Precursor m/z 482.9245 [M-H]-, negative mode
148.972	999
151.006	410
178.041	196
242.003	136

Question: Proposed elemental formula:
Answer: C18H14BrClN2O3S2
Question: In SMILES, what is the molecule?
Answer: O=C(N=C1SC2CS(=O)(=O)CC2N1c1ccc(Cl)cc1)c1ccc(Br)cc1
Question: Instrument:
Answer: Orbitrap ID-X
Question: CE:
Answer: 20% (normalized)
